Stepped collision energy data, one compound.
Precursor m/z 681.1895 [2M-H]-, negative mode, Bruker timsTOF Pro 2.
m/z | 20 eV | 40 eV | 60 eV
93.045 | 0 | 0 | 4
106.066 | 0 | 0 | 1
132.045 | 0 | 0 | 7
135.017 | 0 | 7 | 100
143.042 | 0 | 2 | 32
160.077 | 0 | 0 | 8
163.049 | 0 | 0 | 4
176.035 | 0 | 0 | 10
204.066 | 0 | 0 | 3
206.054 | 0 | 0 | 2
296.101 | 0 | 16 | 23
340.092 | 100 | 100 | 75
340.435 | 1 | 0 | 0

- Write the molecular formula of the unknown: C15H14F3N3O3
- SMILES: Cc1ccc(NC(=O)C(C)n2ccc(C(F)(F)F)n2)cc1C(=O)O
